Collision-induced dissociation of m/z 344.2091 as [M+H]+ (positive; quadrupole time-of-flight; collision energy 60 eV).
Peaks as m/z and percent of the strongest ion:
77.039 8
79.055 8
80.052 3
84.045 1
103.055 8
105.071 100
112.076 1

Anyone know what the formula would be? C18H25N5O2
Deduced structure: COC1CC(c2nncn2C)N(CC(=O)NCc2ccccc2C)C1
